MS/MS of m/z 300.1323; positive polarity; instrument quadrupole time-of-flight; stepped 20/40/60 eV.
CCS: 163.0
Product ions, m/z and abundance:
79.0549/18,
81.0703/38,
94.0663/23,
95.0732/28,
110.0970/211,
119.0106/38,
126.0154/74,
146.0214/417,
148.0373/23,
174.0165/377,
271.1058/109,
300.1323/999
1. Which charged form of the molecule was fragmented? [M+H]+
2. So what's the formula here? C14H16F3N3O
3. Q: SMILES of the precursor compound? O=C(NC1CC12CCNCC2)c1cnccc1C(F)(F)F
